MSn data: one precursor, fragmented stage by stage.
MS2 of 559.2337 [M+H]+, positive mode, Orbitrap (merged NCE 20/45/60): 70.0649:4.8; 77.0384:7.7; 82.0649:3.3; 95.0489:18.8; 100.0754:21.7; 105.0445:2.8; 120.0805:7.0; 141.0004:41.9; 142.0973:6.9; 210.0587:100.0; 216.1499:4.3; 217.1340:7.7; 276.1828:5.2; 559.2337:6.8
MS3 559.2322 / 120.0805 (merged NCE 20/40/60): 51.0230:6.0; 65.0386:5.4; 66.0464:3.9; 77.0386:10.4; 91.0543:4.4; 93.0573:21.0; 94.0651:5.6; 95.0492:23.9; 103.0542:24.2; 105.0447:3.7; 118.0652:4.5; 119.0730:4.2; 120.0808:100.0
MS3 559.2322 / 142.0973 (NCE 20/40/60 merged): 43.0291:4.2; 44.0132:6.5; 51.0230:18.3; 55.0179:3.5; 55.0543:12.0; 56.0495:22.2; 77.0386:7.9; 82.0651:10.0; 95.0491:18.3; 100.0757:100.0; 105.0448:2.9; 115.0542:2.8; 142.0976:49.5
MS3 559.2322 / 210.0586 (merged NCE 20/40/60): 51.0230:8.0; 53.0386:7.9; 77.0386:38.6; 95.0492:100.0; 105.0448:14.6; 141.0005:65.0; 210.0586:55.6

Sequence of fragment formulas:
C26H35N6O6S+, minus C18H25N5O6S gives C8H10N+
C26H35N6O6S+, minus C20H23N3O5S gives C6H12N3O+
C26H35N6O6S+, minus C16H23N5O4 gives C10H12NO2S+
formula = C26H34N6O6S
smiles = N(CCCCC(=O)Nc1ccc(CC(NC(=O)C2CCCN2S(=O)(=O)c2ccccc2)C(=O)O)cc1)=C(N)N
